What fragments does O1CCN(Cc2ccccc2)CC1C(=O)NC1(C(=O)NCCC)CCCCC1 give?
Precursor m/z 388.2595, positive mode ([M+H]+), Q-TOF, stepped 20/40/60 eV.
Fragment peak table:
86.0609 (3), 91.0549 (100), 98.0971 (17), 150.1284 (4), 168.1387 (3), 176.1075 (26), 188.1440 (4), 209.1289 (3), 211.1447 (13), 301.1919 (33), 329.1866 (5), 388.2606 (96)
Collision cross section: 197.2
